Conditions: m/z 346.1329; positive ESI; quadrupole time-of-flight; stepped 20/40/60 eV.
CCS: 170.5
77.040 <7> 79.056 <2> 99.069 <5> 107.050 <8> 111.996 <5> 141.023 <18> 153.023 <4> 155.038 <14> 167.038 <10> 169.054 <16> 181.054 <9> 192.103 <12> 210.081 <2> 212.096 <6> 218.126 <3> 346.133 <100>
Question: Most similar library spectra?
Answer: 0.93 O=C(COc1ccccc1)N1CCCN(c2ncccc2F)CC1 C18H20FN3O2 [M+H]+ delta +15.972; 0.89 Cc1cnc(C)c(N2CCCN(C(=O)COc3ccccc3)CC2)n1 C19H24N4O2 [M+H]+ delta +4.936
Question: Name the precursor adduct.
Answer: [M+H]+
Question: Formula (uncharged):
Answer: C18H20ClN3O2
Question: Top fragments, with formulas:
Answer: 192.103 C11H14NO2+, 169.054 C8H10ClN2+, 167.038 C8H8ClN2+, 155.038 C7H8ClN2+, 141.023 C6H6ClN2+
Question: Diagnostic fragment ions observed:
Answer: 77.040 = phenyl
Question: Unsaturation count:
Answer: 10
Question: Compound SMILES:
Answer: O=C(COc1ccccc1)N1CCCN(c2ncccc2Cl)CC1
